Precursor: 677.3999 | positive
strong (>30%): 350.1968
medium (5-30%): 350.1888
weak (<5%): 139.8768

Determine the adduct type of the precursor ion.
[2M+Na]+
State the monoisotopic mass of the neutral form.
327.2059
Q: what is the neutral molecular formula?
C18H25N5O
How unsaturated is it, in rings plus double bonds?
9
MS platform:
Bruker timsTOF Pro 2
CE:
60 eV
CCS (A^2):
277.7
